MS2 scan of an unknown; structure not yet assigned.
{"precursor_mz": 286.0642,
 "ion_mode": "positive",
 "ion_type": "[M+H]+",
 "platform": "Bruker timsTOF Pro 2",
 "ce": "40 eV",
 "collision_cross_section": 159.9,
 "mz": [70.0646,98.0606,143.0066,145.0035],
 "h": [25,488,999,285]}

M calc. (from [M+H]+): 286.0642 - 1.0073 = 285.0569 Da
Elemental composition C13H13ClFNO3 (+0.4 ppm, RDBE 7), picked from 42 formulas within 10 ppm.
Product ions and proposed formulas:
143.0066 C7H5ClF+, loss of C6H9NO3
98.0606 C5H8NO+, loss of C8H6ClFO2
Everything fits O=C(Cc1ccc(F)cc1Cl)NC1CC(C(=O)O)C1, a C13H13ClFNO3 molecule.
